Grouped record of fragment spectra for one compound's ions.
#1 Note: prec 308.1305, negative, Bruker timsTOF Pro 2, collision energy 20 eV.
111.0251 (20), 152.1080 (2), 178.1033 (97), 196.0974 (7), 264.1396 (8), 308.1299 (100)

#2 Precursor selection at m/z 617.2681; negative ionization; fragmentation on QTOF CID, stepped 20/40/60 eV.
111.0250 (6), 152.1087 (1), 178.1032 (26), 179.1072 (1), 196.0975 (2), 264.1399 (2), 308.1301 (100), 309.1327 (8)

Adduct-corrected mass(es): 309.1378 from 308.1305 as [M-H]-; 309.1377 from 617.2681 as [2M-H]-.
Assigned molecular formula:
C16H20FNO4
Which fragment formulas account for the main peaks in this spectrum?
from the [M-H]- precursor, 264.1396 C15H19FNO2-, 196.0974 C10H14NO3-, 178.1033 C11H13FN-, 111.0251 C6H4FO-
Connectivity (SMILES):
CC(C)(Oc1ccc(F)cc1)C(=O)N1CCCC(C(=O)O)C1
